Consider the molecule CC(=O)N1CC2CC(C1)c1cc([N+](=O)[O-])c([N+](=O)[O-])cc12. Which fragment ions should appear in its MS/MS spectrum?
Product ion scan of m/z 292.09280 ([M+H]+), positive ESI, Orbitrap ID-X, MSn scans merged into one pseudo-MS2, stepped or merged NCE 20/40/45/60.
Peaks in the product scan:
115.05403:30 128.06183:13 129.06962:12 158.09622:23 200.10688:73[C13H14NO+] 292.09301:100[C13H14N3O5+]
